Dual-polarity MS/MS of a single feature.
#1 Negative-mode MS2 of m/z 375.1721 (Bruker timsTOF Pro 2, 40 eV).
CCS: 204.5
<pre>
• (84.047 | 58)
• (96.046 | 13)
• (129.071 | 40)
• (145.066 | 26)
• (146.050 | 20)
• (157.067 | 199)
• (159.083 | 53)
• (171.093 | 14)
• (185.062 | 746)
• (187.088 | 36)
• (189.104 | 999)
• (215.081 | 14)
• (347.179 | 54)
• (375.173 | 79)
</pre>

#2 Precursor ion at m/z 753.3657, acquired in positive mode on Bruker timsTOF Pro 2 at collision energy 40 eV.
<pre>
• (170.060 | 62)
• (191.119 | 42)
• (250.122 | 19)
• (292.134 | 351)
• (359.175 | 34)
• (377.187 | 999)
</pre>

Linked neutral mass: 376.1794 from 375.1721 as [M-H]-, 376.1792 from 753.3657 as [2M+H]+
Formula: C23H24N2O3
Fragments: from the [M-H]- precursor, 347.179 C22H23N2O2-, 189.104 C11H13N2O-, 185.062 C12H9O2-, 157.067 C11H9O-, 84.047 C4H6NO-
Smiles: Cc1ccc2c(CC(=O)Nc3cccc(CN4CCCC4=O)c3)coc2c1C
